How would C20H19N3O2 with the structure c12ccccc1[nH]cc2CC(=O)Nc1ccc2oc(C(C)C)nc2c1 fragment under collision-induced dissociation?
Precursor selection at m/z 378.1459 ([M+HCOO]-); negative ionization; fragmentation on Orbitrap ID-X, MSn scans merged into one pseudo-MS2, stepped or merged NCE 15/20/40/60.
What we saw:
tall, > 30 %:
332.1404 [C20H18N3O2-] 130.0661 [C9H8N-] 175.0875 [C10H11N2O-] 132.0329 [C7H4N2O-]
medium, 5–30 %:
128.0505 [C9H6N-] 104.0381 [C6H4N2-] 160.0642 [C9H8N2O-] 44.9977
